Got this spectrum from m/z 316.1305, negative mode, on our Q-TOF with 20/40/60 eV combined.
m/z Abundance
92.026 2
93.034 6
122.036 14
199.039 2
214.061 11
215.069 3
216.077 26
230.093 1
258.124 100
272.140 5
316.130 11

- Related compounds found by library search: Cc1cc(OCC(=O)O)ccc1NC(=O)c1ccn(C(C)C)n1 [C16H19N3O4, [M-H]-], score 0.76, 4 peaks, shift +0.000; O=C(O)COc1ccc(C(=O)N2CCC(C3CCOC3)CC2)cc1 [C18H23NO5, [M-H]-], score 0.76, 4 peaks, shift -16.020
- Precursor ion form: [M-H]-
- Possible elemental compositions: C16H19N3O4 (+0.7 ppm), C13H20FN3O5 (-2.9 ppm), C19H18F3N (-4.3 ppm), C10H21F2N3O6 (-6.5 ppm); 42 CHNOPSFCl formulas within 10 ppm
- Assigned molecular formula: C16H19N3O4
- Fragment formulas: 272.140 C15H18N3O2-; 258.124 C14H16N3O2-; 216.077 C11H10N3O2-; 214.061 C11H8N3O2-; 122.036 C5H4N3O-; 93.034 C6H5O-
- Annotation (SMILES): Cc1cc(NC(=O)c2cccc(OCC(=O)O)c2)nn1C(C)C
